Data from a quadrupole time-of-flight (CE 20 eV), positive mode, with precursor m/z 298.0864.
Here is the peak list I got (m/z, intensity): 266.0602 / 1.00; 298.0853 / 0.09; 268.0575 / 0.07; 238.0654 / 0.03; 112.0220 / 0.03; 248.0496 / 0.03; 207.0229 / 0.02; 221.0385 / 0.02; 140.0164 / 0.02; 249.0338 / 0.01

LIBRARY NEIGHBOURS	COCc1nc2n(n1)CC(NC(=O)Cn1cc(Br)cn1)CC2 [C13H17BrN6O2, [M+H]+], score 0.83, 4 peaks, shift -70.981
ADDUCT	[M+H]+
FORMULA	C12H15N3O4S
FRAGMENTS	266.0602 C11H12N3O3S+; 238.0654 C10H12N3O2S+; 112.0220 C5H6NS+
SMILES	COCc1nc(C)c(C(=O)NC2CCC(=O)NC2=O)s1
NAME	N-(2,6-dioxopiperidin-3-yl)-2-(methoxymethyl)-4-methyl-1,3-thiazole-5-carboxamide
